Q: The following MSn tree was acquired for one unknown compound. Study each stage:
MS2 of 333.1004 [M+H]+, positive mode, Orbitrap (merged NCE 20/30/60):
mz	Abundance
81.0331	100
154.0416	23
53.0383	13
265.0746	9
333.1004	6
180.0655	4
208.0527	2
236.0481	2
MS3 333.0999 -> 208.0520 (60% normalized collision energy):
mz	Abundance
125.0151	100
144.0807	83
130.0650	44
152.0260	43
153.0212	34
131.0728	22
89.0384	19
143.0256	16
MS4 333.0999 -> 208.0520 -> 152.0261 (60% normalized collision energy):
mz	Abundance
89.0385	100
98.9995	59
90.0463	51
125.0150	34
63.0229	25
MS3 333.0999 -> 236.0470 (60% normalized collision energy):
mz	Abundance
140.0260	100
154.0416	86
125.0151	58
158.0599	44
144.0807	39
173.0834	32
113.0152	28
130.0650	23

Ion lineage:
C17H18ClN2O3+ -(C6H7NO2)-> C11H11ClNO+ -(C3H4O)-> C8H7ClN+
C17H18ClN2O3+ -(C5H7NO)-> C12H11ClNO2+
Formula: C17H17ClN2O3
Write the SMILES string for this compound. Cc1ccc(N2CC(C(=O)NCc3ccco3)CC2=O)cc1Cl
Compound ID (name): 1-(3-chloro-4-methylphenyl)-N-(furan-2-ylmethyl)-5-oxopyrrolidine-3-carboxamide
